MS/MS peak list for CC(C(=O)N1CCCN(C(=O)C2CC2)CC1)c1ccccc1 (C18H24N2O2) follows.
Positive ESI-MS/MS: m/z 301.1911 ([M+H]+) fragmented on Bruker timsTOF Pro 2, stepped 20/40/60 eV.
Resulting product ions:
++, 5-30%: 77.039,101.108,103.055,126.093,233.166,301.192
+++, >30%: 105.071,169.135
